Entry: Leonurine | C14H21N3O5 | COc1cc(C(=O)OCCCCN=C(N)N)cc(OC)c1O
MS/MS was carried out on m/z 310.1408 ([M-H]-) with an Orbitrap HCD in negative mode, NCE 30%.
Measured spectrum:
310.1395: 18% C14H20N3O5-
295.1160: 100% C13H17N3O5-
280.0926: 58% C12H14N3O5-
197.0447: 11% C9H9O5-
182.0214: 6%
181.0136: 11% C8H5O5-
153.0552: 4% C8H9O3-
139.0031: 5%
